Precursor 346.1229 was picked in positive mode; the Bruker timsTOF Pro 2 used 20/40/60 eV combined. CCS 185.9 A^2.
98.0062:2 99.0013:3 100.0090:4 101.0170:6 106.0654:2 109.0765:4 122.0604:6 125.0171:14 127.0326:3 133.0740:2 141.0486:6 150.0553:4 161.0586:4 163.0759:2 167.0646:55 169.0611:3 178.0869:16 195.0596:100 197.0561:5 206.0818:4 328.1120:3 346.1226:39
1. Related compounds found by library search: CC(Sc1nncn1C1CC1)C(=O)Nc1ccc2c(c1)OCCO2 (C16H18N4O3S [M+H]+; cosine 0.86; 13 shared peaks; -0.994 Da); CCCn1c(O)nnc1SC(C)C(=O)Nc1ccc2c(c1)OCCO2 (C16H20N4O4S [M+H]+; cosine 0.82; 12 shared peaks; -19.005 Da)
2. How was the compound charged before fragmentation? [M+H]+
3. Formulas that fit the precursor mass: C17H19N3O3S (+2.6 ppm), C10H22ClFN5O3P (+6.8 ppm), C10H20FN3O9 (-7.9 ppm); 73 CHNOPSFCl formulas within 10 ppm
4. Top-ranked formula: C17H19N3O3S
5. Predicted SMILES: CC(Sc1nccn1C1CC1)C(=O)Nc1ccc2c(c1)OCCO2
